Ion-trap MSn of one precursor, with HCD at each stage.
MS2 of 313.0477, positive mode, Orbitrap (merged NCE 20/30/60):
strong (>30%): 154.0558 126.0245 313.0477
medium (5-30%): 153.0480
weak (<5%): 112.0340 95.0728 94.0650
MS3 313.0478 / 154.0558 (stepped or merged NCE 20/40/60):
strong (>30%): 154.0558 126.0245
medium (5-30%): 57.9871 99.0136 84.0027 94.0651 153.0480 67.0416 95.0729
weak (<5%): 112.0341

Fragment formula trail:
C13H14FN2O2S2+, minus C6H4FO2S gives C7H10N2S+
Adduct	[M+H]+
Formula	C13H13FN2O2S2
Name	4-fluoro-N-(4,5,6,7-tetrahydro-1,3-benzothiazol-2-yl)benzenesulfonamide
Smiles	O=S(=O)(Nc1nc2c(s1)CCCC2)c1ccc(F)cc1
